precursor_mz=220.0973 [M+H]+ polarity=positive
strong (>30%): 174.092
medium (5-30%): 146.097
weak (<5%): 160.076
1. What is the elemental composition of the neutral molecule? C12H13NO3
2. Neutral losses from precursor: CH2O2 (formic acid (or H2O + CO)) to 174.092
3. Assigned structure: C1(C)(C(=O)O)CC(=O)N(C)c2ccccc21
4. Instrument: Orbitrap ID-X
5. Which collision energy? NCE 30
